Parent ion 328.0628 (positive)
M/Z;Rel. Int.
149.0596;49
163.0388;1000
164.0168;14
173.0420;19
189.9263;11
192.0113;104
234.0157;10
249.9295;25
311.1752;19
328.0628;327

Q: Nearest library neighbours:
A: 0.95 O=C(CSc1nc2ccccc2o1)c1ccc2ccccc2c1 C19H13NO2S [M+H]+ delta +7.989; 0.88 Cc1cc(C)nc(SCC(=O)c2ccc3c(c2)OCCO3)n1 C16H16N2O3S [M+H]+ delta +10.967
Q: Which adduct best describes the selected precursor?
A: [M+H]+
Q: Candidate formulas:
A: C18H6FN5O (-0.4 ppm), C10H16ClFN3O4P (+1.3 ppm), C12H11ClF5N3 (-2.0 ppm), C17H13NO4S (-3.1 ppm), C11H18ClNO6S (+3.6 ppm); 42 CHNOPSFCl formulas within 5 ppm
Q: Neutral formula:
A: C17H13NO4S
Q: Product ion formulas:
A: 192.0113 C9H6NO2S+, 163.0388 C9H7O3+, 149.0596 C9H9O2+
Q: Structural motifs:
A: ketone, thioether, benzene ring
Q: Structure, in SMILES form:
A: O=C(CSc1nc2ccccc2o1)c1ccc2c(c1)OCCO2
Q: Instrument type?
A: Orbitrap ID-X
Q: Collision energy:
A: NCE 20%
